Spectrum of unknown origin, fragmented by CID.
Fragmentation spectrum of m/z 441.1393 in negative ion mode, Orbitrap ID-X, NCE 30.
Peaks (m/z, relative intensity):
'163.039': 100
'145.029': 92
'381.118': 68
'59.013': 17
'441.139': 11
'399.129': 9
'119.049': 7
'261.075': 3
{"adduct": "[M-H]-", "precursor_ion": "C20H25O11-", "neutral_losses": "C2H4O2 (acetic acid) to 381.118", "diagnostic_ions": "163.039 = coumarate; 59.013 = acetate or sugar cross-ring ion", "formula": "C20H26O11", "rdbe": "8", "class": "Lipids and lipid-like molecules > Glycerolipids", "name": "Regaloside B", "smiles": "CC(=O)OCC(COC(=O)C=Cc1ccc(O)cc1)OC1OC(CO)C(O)C(O)C1O"}
